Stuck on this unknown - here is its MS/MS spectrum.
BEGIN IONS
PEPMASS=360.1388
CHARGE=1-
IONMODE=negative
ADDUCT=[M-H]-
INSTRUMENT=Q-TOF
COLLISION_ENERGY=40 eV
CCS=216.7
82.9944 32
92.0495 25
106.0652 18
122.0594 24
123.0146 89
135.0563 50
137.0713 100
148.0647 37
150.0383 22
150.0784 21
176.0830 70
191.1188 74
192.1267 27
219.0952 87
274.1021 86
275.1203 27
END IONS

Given [M-H]-, one obtains M = 360.1388 + 1.0073 = 361.1461 Da.
Elemental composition C18H23N3O3S (+0.2 ppm, RDBE 9), picked from 75 formulas within 10 ppm.
Sub-formulas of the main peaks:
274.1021 C14H16N3OS-, loss of C4H6O2
191.1188 C11H15N2O-, loss of C7H7NO2S
176.0830 C9H10N3O-, loss of C9H12O2S
148.0647 C8H8N2O-, loss of C10H14NO2S
137.0713 C7H9N2O-, loss of C11H13NO2S
135.0563 C7H7N2O-, loss of C11H15NO2S
123.0146 C6H5NS-, loss of C12H17N2O3
Cleaved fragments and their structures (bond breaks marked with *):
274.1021 *c1noc(C23CCCC2CN(Cc2ccsc2*)C3)n1
176.0830 *c1noc(C23CCCC2CN(*)C3)n1
Confirmed: C(c1ccsc1C(=O)O)N1CC2CCCC2(c2nc(C(C)C)no2)C1 (C18H23N3O3S).
